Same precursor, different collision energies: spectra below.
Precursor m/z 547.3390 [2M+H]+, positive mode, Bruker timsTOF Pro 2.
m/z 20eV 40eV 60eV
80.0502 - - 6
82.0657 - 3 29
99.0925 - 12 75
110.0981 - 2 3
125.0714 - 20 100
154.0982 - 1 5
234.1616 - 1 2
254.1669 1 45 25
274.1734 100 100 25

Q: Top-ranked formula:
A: C13H21F2N3O
Q: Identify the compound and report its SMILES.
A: O=C(NCCC1CCCC1(F)F)N1CC2CC1CN2
Q: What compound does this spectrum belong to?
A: (1S,4S)-N-[2-(2,2-difluorocyclopentyl)ethyl]-2,5-diazabicyclo[2.2.1]heptane-2-carboxamide
